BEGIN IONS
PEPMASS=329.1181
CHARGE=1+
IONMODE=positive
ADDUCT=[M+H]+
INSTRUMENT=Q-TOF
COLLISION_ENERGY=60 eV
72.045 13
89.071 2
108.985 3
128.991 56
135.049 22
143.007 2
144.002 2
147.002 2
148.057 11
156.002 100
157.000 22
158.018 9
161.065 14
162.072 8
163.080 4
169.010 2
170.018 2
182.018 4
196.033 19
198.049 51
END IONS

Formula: C14H18ClFN4O2
Tentative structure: NC(=O)CCNC(=O)NC1CCN(c2ccc(F)c(Cl)c2)C1
